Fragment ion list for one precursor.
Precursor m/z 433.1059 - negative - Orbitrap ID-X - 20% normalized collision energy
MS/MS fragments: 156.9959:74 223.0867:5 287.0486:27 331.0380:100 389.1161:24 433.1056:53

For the [M-H]- case the neutral comes to 433.1059 + 1.0073 = 434.1132 Da.
Formula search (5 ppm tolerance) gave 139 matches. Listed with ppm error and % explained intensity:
C13H19FN8O6S -0.1 ppm, 100%
C21H23FN2O3S2 -0.5 ppm, 100%
C20H22N2O7S -3.7 ppm, 100%
Parsimony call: C20H22N2O7S (-3.7 ppm, RDBE 11) beats C13H19FN8O6S, which covers the fragments equally but needs more heteroatom kinds.
So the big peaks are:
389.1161 C19H21N2O5S-, loss of carbon dioxide (CO2)
331.0380 C15H11N2O5S-, loss of C5H10O2
287.0486 C14H11N2O3S-, loss of C6H10O4
156.9959 C6H5O3S-, loss of C14H16N2O4
Bond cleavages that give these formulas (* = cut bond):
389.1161 *CNC(=O)c1ccccc1NS(=O)(=O)c1ccc(OC(=O)C(C)(C)C)cc1
331.0380 *c1ccc(S(=O)(=O)Nc2ccccc2C(=O)NCC(=O)O)cc1
287.0486 *CNC(=O)c1ccccc1NS(=O)(=O)c1ccc(*)cc1
156.9959 *Oc1ccc(S(*)(=O)=O)cc1
Top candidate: Sivelestat, C20H22N2O7S, SMILES CC(C)(C)C(=O)Oc1ccc(S(=O)(=O)Nc2ccccc2C(=O)NCC(=O)O)cc1
Based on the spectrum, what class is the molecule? Benzenoids > Benzene and substituted derivatives > Benzoic acids and derivatives
